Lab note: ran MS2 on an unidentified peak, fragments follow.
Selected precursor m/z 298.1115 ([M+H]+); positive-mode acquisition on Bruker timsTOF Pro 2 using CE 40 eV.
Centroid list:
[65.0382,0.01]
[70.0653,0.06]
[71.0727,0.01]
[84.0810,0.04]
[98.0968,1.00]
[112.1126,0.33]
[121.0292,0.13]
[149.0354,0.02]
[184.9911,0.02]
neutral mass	297.1035
precursor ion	C14H20NO4S+
formula	C14H19NO4S
name	3-[(3,5-dimethylpiperidin-1-yl)sulfonyl]benzoic acid
smiles	CC1CC(C)CN(S(=O)(=O)c2cccc(C(=O)O)c2)C1
